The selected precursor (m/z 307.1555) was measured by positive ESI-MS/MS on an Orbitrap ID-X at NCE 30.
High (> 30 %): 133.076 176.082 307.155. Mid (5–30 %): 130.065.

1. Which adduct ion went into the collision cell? [M+H]+
2. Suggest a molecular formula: C18H18N4O
3. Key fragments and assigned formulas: 176.082 C9H10N3O+; 133.076 C8H9N2+; 130.065 C9H8N+
4. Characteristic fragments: 130.065 = indolylmethyl (quinolinium)
5. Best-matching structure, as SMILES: C1(NC(=O)Cc2c[nH]c3ccccc23)CN(c2ccccn2)C1
